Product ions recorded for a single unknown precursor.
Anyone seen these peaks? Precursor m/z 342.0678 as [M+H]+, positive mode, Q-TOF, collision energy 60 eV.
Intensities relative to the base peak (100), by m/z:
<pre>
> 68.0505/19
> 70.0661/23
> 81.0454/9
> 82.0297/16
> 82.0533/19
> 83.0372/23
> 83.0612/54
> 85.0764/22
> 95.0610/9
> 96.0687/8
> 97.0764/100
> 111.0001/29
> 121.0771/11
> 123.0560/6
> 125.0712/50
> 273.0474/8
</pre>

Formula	C14H16ClN3O3S
Groups	tertiary amine; sulfonamide; benzene ring; piperazine; aryl chloride
Smiles	O=S(=O)(c1cccc(Cl)c1)N1CCN(Cc2ccon2)CC1
Name	1-(3-chlorobenzenesulfonyl)-4-[(1,2-oxazol-3-yl)methyl]piperazine
